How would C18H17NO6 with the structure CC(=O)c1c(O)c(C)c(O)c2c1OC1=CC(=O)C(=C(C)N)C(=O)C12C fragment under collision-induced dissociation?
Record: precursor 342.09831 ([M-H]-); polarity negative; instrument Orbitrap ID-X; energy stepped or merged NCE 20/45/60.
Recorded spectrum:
mass/charge | 82.02925 | 231.06543 | 259.06046 | 286.04757 | 301.07134 | 312.05076 | 327.07466 | 342.09826
rel_int | 15 | 9 | 6 | 5 | 4 | 79 | 23 | 100
assignment | C4H4NO- | C13H11O4- | C14H11O5- | C15H10O6- | - | C16H10NO6- | C17H13NO6- | C18H16NO6-
